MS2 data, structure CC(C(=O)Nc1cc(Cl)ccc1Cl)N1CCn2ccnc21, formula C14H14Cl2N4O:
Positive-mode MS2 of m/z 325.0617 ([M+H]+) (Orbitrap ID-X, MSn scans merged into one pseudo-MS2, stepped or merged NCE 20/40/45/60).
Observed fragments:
mz,intensity
42.0339,82
55.0291,37
68.0369,26
69.0447,89
83.0603,39
108.0556,33
109.0634,157
110.0712,999
117.0572,40
122.0713,48
136.0868,364
146.0600,28
152.0261,46
153.0339,78
188.0028,187
325.0616,846
